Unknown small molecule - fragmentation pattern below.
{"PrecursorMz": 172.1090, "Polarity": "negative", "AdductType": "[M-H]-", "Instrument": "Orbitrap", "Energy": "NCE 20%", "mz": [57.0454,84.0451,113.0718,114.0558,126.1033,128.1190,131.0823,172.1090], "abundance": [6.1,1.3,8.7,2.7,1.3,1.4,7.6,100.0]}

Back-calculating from [M-H]-, 172.1090 + 1.0073 yields a neutral mass of 173.1163 Da.
Single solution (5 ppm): C7H15N3O2, -0.9 ppm, RDBE 2.
My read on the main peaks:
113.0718 C5H9N2O-, loss of C2H5NO
57.0454 C2H5N2-, loss of C5H9NO2
Compound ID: N5-(1-Iminoethyl)ornithine; molecular formula C7H15N3O2; SMILES CC(N)=NCCCC(N)C(=O)O
Which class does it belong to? Organic acids and derivatives > Carboxylic acids and derivatives > Amino acids, peptides, and analogues
